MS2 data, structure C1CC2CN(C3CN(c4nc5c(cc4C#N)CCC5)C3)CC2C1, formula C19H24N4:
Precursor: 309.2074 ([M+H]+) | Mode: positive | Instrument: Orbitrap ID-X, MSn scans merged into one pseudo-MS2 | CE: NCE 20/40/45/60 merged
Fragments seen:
# mz,abundance %,assignment
42.034,4.9,C2H4N+
55.054,7.9,C4H7+
58.065,5.4,C3H8N+
67.054,14.5,C5H7+
81.070,15.9,C6H9+
95.085,11.2,C7H11+
116.049,5.2,C8H6N+
124.112,90.3,C8H14N+
138.128,5.6,C9H16N+
150.128,34.0,C10H16N+
172.087,6.0,C10H10N3+
184.087,6.7,C11H10N3+
198.102,43.6,C12H12N3+
200.118,28.3,C12H14N3+
309.208,100.0,C19H25N4+
